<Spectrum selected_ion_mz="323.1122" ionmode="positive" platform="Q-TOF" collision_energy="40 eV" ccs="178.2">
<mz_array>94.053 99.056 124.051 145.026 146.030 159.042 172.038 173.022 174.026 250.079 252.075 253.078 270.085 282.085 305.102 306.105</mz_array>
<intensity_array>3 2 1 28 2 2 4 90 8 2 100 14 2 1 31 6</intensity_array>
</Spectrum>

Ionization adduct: [M+H]+. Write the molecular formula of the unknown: C15H13F3N4O. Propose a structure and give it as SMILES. Cc1cc(NC(=O)c2cccc(C(F)(F)F)c2)nn1CCC#N.
